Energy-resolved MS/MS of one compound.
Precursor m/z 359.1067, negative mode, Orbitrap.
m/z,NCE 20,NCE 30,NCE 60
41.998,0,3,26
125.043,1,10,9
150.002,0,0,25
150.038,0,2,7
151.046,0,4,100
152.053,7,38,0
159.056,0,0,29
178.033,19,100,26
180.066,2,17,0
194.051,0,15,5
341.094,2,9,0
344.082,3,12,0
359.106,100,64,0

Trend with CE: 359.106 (C18H19N2O4S-) dominant early, 151.046 (C8H9NS-) dominant late.
Which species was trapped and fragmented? [M-H]-
Provide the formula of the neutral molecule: C18H20N2O4S
Compound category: Benzene and substituted derivatives / Methoxybenzenes
2D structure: COc1ccc(C(=O)Nc2sc3c(c2C(N)=O)CCCC3)cc1OC
